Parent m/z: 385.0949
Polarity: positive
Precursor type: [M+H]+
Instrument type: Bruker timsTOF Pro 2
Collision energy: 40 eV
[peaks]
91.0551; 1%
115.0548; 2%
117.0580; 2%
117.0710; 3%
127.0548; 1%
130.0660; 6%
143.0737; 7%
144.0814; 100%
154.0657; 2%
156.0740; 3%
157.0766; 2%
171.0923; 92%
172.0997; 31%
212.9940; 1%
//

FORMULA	C16H15F3N4O2S
PRECURSOR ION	C16H16F3N4O2S+
FRAGMENTS	172.0997 C11H12N2+
GROUPS	sulfonamide; benzene ring; indole; pyrazole; trifluoromethyl
SMILES	Cn1cc(S(=O)(=O)N2CCn3c(cc4ccccc43)C2)c(C(F)(F)F)n1
